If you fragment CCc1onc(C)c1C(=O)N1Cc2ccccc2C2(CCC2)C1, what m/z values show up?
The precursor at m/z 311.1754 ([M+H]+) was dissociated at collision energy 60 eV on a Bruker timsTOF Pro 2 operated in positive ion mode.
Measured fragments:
below 5%: 144.081 [C10H10N+], 138.055 [C7H8NO2+], 105.071 [C8H9+], 89.039 [C7H5+], 65.039 [C5H5+] | 5-30%: 142.078 [C11H10+], 117.069 [C9H9+], 77.039 [C6H5+] | above 30% of base peak: 141.070 [C11H9+], 129.070 [C10H9+], 128.062 [C10H8+], 127.055 [C10H7+], 115.055 [C9H7+], 91.055 [C7H7+], 82.029 [C4H4NO+]
